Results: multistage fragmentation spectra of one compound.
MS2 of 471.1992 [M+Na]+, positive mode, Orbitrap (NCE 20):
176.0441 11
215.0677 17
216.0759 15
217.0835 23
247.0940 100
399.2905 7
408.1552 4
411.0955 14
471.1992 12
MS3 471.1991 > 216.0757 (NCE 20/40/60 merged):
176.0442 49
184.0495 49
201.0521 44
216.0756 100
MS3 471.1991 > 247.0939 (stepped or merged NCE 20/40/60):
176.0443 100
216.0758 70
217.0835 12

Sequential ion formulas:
C24H32NaO8+ -(C13H19O5)-> C11H13NaO3+
C24H32NaO8+ -(C12H16O4)-> C12H16NaO4+
{"formula": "C24H32O8", "class": "Organooxygen compounds", "np_class": "Shikimates and Phenylpropanoids > Lignans > Neolignans", "smiles": "COC12C=C(CC=C)C(C3C(OC)(OC)C(=O)C(OC)=CC31CC=C)C(OC)(OC)C2=O", "name": "Asatone", "reported_from": "Asarum hexalobum, Asarum tamaense, Asarum subglobosum, Asarum savatieri and others"}
